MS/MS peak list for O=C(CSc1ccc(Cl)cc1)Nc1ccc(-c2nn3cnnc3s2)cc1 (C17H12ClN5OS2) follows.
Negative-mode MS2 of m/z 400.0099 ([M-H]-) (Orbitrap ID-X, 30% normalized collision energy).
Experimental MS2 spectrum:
  Ion m/z Abund [%] annotation
  98.9891       100
 142.9722        58  C6H4ClS-
 156.9877        21  C7H6ClS-
 182.9669        30 C8H4ClOS-
 216.0342        89  C9H6N5S-
 232.9954        25
 247.0111        21
 400.0098        37 C17H11ClN5OS2-
